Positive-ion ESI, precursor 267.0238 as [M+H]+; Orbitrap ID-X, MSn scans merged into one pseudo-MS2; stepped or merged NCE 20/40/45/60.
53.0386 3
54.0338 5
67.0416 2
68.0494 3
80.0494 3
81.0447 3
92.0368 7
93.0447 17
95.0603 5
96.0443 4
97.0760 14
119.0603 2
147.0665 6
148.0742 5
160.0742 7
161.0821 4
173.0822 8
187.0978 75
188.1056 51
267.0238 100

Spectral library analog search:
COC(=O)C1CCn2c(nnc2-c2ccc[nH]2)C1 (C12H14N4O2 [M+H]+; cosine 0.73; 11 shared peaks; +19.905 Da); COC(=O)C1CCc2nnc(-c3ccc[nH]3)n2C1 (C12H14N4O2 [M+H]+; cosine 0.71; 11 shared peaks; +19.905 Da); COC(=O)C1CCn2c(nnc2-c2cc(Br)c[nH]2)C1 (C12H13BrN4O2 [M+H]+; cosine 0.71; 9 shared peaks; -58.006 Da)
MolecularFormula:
C10H11BrN4
Annotated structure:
Brc1c[nH]c(-c2nnc3n2CCCC3)c1
